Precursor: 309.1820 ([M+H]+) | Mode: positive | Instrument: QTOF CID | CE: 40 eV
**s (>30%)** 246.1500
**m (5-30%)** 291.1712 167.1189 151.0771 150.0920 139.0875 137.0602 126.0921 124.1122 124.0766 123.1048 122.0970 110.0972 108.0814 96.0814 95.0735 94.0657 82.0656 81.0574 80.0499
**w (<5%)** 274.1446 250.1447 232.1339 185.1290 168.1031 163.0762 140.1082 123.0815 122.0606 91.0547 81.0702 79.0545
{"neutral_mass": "308.1736", "precursor_ion": "C16H25N2O4+", "fragments": "246.1500 C15H20NO2+, 123.1048 C8H13N+, 122.0970 C8H12N+", "formula": "C16H24N2O4", "groups": "amide; alcohol; methoxy; tertiary amine; benzene ring; piperidine", "smiles": "C(COc1cccc(OC)c1)N1CCCC(O)(CC(N)=O)C1"}
